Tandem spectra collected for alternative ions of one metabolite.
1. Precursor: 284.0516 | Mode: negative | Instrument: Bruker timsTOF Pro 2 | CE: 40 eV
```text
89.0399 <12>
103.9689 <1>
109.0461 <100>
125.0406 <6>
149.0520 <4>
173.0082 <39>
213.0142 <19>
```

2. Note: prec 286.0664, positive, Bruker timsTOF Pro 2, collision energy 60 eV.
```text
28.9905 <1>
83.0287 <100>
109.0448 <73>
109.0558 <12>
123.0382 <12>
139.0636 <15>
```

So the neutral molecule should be 285.0589 from 284.0516 as [M-H]-; 285.0591 from 286.0664 as [M+H]+.
Based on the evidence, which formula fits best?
C11H12FN3O3S
Identify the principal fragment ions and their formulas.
from the [M+H]+ precursor, 109.0448 C7H6F+
Tentative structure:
CCc1nc(NS(=O)(=O)c2cc(C)cc(F)c2)no1
